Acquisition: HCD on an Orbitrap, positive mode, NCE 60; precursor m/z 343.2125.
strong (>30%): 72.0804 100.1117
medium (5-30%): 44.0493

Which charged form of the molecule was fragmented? [M+H]+
Which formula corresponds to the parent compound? C19H26N4O2
Peak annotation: 100.1117 C6H14N+; 72.0804 C4H10N+; 44.0493 C2H6N+
Any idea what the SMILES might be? CCOC(=O)c1c(C)nc2n(CCN(CC)CC)c3ccccc3n12
